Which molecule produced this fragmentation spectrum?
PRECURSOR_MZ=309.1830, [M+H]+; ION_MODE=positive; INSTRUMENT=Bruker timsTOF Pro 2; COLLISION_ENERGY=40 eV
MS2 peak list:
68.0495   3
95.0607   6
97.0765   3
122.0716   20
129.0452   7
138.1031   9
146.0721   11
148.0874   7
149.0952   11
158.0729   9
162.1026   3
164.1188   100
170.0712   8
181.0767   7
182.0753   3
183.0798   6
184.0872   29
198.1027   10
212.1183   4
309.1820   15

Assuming [M+H]+, what neutral mass results? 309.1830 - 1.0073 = 308.1757 Da.
Only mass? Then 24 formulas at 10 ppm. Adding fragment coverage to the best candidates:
C14H21FN6O -1.2 ppm, 76%
C17H20N6 +2.5 ppm, 95%
C16H25ClN4 -3.4 ppm, 71%
C14H24N6S -8.4 ppm, 71%
C17H20N6 was retained as the molecular formula: +2.5 ppm, RDBE 11, best fragment agreement.
Here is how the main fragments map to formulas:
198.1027 C12H12N3+, loss of C5H9N3
184.0872 C11H10N3+, loss of C6H11N3
164.1188 C9H14N3+, loss of C8H7N3
158.0729 C9H8N3+, loss of C8H13N3
149.0952 C8H11N3+, loss of C9H10N3
146.0721 C8H8N3+, loss of C9H13N3
122.0716 C6H8N3+, loss of C11H13N3
Assign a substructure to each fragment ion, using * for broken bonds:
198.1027 *CCC(C*)Nc1cnc2ccccc2n1
164.1188 *C1CCc2nc(C(C)C)nn2C1
158.0729 *C(*)Nc1cnc2ccccc2n1
146.0721 *Nc1cnc2ccccc2n1
Solution: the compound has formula C17H20N6 and SMILES CC(C)c1nc2n(n1)CC(Nc1cnc3ccccc3n1)CC2.
